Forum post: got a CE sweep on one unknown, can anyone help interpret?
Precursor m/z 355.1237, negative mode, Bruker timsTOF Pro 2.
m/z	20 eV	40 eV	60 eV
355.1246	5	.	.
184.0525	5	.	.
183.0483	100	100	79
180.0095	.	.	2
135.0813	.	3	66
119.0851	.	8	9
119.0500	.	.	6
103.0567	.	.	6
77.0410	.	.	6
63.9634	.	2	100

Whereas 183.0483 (C9H11O2S-) is the most intense fragment under gentle conditions, 63.9634 (O2S-) prevails under harsh ones.
What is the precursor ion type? [M-H]-. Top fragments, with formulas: 183.0483 C9H11O2S-, 63.9634 O2S-. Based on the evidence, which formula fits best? C18H20N4O2S. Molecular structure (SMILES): O=S(=O)(Nc1cn(Cc2ccccc2)nn1)c1ccccc1C(C)C.
